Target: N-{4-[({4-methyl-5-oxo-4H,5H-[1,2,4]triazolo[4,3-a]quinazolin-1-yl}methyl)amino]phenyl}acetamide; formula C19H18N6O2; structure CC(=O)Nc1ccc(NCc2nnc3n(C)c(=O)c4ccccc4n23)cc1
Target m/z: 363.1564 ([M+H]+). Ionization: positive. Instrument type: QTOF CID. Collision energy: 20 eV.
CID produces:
big peaks (> 30 %): m/z 213.078 [C11H9N4O+]
mid-size peaks (5–30 %): m/z 163.088 [C9H11N2O+] 201.078 [C10H9N4O+] 363.158 [C19H19N6O2+]
